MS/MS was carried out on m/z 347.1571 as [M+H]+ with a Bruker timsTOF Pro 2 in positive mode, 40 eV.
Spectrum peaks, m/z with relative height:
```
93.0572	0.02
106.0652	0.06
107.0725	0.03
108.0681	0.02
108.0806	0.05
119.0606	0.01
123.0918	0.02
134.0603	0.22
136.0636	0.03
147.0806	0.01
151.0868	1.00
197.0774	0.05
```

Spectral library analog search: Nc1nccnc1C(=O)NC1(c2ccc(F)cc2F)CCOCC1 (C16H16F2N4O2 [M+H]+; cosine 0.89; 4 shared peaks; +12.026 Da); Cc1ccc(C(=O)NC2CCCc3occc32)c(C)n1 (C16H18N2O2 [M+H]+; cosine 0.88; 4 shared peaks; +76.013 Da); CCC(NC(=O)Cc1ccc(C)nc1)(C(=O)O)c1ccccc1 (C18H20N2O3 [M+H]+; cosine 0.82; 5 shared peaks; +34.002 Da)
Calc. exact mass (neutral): 346.1493
Formula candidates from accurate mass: C19H20F2N2O2 (+1.6 ppm), C13H22N4O7 (+2.8 ppm), C15H27N2O3PS (+5.3 ppm), C18H28Cl2O2 (+9.2 ppm), C15H16F2N8 (+9.3 ppm); 66 CHNOPSFCl formulas within 10 ppm
Proposed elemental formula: C19H20F2N2O2
Assign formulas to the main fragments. 151.0868 C8H11N2O+, 134.0603 C8H8NO+, 106.0652 C7H8N+
In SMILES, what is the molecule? CCc1cnccc1C(=O)NC1CCCc2cc(OC(F)F)ccc21
Best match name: N-[6-(difluoromethoxy)-1,2,3,4-tetrahydronaphthalen-1-yl]-3-ethylpyridine-4-carboxamide
